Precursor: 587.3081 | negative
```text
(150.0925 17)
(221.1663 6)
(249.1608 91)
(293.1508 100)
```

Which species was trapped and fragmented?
[2M-H]-
Monoisotopic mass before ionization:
294.1580
Formula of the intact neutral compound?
C15H22N2O4
Give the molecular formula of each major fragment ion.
293.1508 C15H21N2O4-, 249.1608 C14H21N2O2-, 221.1663 C13H21N2O-, 150.0925 C9H12NO-
Resolved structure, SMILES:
CC(C)Cc1cc(C(=O)NC(C(=O)O)C(C)C)cc(O)n1
Instrument:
Bruker timsTOF Pro 2
Collision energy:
40 eV
Collision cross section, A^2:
246.2
